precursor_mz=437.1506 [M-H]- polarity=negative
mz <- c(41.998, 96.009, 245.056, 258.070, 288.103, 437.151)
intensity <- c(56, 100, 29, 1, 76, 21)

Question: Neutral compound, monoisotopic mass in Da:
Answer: 438.1580
Question: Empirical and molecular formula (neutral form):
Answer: C27H22N2O4
Question: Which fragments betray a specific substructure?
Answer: 41.998 = cyanate
Question: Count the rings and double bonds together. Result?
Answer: 18
Question: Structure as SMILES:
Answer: COc1ccc(C(=O)NN2C(=O)C3C4c5ccccc5C(C)(c5ccccc54)C3C2=O)cc1
Question: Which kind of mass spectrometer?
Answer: Orbitrap ID-X, MSn scans merged into one pseudo-MS2
Question: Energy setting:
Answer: stepped or merged NCE 20/40/45/60
